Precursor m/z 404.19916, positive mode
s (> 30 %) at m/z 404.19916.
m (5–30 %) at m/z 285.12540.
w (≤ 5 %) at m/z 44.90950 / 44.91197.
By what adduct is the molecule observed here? [M+H]+
Formulas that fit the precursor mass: C22H22FN7 (-0.5 ppm), C15H28F3N3O6 (-2.8 ppm), C19H28F3N3OS (+3.4 ppm); 49 CHNOPSFCl formulas within 5 ppm
What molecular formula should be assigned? C22H22FN7
Suggested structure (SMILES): Cn1ncc2c(N3CCN(c4ccccc4)CC3)nc(Nc3cccc(F)c3)nc21
Which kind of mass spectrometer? Orbitrap ID-X
Energy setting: 20% (normalized)
